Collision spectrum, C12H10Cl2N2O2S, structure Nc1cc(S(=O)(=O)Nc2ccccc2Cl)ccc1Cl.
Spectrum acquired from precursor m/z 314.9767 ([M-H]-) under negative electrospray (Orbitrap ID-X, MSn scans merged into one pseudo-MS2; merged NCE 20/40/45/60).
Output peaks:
# mass/charge  I(rel)  label
50.0035  52
89.0270  31  C6H3N-
90.0349  391  C6H4N-
105.0219  62
125.0035  155
126.0114  1000  C6H5ClN-
178.0537  201
314.9767  891  C12H9Cl2N2O2S-
